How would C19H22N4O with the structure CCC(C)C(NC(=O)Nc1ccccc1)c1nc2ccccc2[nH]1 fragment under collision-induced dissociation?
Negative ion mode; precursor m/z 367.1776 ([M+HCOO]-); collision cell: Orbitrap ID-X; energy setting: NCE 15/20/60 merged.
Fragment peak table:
117.0452=8 C7H5N2-
202.1339=100 C12H16N3-
228.1133=3 C13H14N3O-
321.1709=49 C19H21N4O-
